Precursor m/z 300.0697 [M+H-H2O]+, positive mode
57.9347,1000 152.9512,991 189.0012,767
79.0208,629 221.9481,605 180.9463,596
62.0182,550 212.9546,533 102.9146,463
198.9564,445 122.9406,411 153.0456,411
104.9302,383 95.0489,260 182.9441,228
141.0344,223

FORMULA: C13H16FNO5S
SMILES: COc1ccc(S(=O)(=O)NC2CCC(C(=O)O)C2)cc1F
INSTRUMENT: Orbitrap ID-X, MSn scans merged into one pseudo-MS2
COLLISION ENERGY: NCE 20/30/40/60 merged
